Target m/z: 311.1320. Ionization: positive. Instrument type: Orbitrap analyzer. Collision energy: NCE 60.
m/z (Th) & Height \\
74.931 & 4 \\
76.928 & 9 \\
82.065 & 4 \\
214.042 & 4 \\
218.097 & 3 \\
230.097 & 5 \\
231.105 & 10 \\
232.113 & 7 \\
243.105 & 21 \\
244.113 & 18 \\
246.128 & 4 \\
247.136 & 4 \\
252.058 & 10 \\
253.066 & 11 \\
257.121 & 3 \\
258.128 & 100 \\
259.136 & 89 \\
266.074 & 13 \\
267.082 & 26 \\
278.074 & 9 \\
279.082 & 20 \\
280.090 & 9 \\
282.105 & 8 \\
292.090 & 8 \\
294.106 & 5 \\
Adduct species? [M+H]+. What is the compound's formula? C19H19ClN2. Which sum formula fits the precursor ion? C19H20ClN2+. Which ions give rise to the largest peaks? 279.082 C18H14ClN+, 267.082 C17H14ClN+, 266.074 C17H13ClN+, 259.136 C19H17N+, 258.128 C19H16N+, 253.066 C16H12ClN+, 244.113 C18H14N+, 243.105 C18H13N+. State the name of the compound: Desloratadine. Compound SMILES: Clc1ccc2c(c1)CCc1cccnc1C2=C1CCNCC1.
